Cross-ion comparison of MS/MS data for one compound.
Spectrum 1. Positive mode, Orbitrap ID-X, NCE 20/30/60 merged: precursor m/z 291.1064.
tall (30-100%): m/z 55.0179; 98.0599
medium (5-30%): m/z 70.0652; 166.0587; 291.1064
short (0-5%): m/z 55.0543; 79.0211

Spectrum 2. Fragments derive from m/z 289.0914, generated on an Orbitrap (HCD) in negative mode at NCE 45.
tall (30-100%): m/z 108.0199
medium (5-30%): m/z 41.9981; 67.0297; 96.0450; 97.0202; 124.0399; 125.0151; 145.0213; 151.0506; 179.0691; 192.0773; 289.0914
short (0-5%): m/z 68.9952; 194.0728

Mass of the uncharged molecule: 290.0991 from 291.1064 as [M+H]+, 290.0987 from 289.0914 as [M-H]-.
{"formula": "C11H13F3N4O2", "fragments": "from the [M-H]- precursor, 192.0773 C9H10N3O2-; 108.0199 C4H2N3O-; 96.0450 C5H6NO-; 67.0297 C3H3N2-; 41.9981 CNO-", "smiles": "O=C1CCCC(C(=O)Nc2cnn(CC(F)(F)F)c2)N1"}
